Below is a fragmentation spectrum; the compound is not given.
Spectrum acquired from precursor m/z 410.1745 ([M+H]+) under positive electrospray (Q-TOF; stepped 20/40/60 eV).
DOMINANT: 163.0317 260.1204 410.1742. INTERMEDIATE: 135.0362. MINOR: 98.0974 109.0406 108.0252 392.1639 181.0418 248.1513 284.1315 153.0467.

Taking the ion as [M+H]+, the neutral mass is 410.1745 - 1.0073 = 409.1672 Da.
Accurate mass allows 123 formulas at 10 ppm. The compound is C20H20FN7O2 (+2.4 ppm, 14 rings plus double bonds).
Proposed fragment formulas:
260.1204 C14H15FN3O+, loss of C6H6N4O
163.0317 C8H4FN2O+, loss of C12H17N5O
135.0362 C7H4FN2+, loss of C13H17N5O2
98.0974 C6H12N+, loss of C14H9FN6O2
Correct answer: Cn1cc(-c2nc(C3CCCCCN3C(=O)c3cc(F)cc4[nH]cnc34)no2)cn1 with formula C20H20FN7O2
